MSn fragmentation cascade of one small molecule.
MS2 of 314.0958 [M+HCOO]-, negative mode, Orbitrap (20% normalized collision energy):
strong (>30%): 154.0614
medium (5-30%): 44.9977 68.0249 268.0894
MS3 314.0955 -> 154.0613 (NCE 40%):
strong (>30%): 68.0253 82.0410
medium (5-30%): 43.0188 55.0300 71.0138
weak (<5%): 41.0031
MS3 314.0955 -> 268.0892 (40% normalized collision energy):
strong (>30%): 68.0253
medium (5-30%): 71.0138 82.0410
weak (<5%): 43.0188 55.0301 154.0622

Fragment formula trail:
C13H14F2N3O4- -(C7H6F2O2)-> C6H8N3O2-
C13H14F2N3O4- -(CH2O2)-> C12H12F2N3O2-
- Top-ranked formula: C12H13F2N3O2
- Output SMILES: CC(O)C(O)(Cn1cncn1)c1ccc(F)cc1F
